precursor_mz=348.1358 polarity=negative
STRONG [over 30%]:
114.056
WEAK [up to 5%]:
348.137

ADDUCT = [M-H]-
NEUTRAL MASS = 349.1426
CANDIDATE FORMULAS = C20H19N3O3 (+1.2 ppm), C13H27F3NO2PS (-6.1 ppm), C20H19F4N (-6.5 ppm), C11H26F2N3O3PS (+8.7 ppm); 64 CHNOPSFCl formulas within 10 ppm
FORMULA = C20H19N3O3
SMILES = N#Cc1ccccc1-c1ccc(CNC(=O)N2CCC(C(=O)O)C2)cc1
NAME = 1-[({2'-cyano-[1,1'-biphenyl]-4-yl}methyl)carbamoyl]pyrrolidine-3-carboxylic acid
INSTRUMENT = Bruker timsTOF Pro 2
COLLISION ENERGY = 20 eV
CCS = 187.1
